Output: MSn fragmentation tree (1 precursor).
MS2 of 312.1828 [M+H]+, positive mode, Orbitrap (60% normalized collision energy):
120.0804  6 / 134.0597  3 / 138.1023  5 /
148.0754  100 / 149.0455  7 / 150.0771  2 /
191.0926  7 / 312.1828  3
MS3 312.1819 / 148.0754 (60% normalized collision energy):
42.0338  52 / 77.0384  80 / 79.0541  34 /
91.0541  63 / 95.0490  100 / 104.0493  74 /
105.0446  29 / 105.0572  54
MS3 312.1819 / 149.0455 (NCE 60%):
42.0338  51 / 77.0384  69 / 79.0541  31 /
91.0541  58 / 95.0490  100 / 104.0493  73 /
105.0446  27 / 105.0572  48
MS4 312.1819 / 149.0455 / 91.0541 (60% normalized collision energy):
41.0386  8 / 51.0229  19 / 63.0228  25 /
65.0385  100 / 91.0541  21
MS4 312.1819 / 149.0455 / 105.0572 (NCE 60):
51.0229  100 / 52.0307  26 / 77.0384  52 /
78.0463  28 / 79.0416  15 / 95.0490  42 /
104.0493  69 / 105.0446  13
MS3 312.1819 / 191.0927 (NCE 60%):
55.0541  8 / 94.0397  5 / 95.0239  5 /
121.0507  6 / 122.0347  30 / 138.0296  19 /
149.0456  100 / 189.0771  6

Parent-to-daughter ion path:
C17H22N5O+, minus C8H12N4 gives C9H10NO+
C17H22N5O+, minus C11H17N gives C6H5N4O+
C17H22N5O+, minus C8H11N gives C9H11N4O+
1. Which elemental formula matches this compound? C17H21N5O
2. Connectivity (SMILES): CN(C)c1ccc(C(=O)Nc2cnc(N3CCCC3)nc2)cc1
3. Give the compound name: 4-(DIMETHYLAMINO)-N-[2-(PYRROLIDIN-1-YL)PYRIMIDIN-5-YL]BENZAMIDE
